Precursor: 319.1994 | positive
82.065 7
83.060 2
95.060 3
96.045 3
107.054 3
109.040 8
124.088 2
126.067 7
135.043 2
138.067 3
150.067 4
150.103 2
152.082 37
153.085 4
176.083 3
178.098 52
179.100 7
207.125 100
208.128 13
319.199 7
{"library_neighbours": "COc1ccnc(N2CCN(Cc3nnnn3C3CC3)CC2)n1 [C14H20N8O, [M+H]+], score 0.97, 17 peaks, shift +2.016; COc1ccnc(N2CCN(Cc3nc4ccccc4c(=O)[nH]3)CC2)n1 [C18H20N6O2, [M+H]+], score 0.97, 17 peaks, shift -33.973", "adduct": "[M+H]+", "neutral_mass": "318.1917", "formula": "C14H22N8O", "groups": "methoxy; tertiary amine; piperazine; pyrimidine", "name": "4-methoxy-2-{4-[(1-propyl-1H-1,2,3,4-tetrazol-5-yl)methyl]piperazin-1-yl}pyrimidine", "smiles": "CCCn1nnnc1CN1CCN(c2nccc(OC)n2)CC1", "instrument": "Bruker timsTOF Pro 2", "collision_energy": "20/40/60 eV combined", "ccs": "171.9"}
